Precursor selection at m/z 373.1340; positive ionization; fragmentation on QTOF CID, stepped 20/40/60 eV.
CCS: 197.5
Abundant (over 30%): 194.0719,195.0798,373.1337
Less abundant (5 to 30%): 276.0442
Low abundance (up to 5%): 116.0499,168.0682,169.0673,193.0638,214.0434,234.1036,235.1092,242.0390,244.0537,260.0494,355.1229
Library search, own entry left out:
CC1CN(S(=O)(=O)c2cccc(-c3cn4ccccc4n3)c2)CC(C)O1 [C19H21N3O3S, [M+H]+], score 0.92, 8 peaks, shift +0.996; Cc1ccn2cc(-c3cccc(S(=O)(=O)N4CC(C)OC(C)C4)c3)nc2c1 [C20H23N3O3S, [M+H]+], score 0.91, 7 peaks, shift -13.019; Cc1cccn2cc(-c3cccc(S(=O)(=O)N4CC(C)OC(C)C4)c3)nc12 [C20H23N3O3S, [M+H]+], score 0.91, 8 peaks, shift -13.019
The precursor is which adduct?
[M+H]+
Candidate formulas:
C20H21ClF4 (-0.2 ppm), C18H20N4O3S (+3.0 ppm), C13H25ClN2O8 (-8.7 ppm), C14H22F2O9 (+9.5 ppm); 113 CHNOPSFCl formulas within 10 ppm
Proposed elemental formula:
C18H20N4O3S
Annotated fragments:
260.0494 C12H10N3O2S+; 194.0719 C12H8N3+
Identify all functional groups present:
sulfonamide; benzene ring; morpholine; imidazole; pyrimidine
Compound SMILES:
CC1CN(S(=O)(=O)c2cccc(-c3cn4cccnc4n3)c2)CC(C)O1
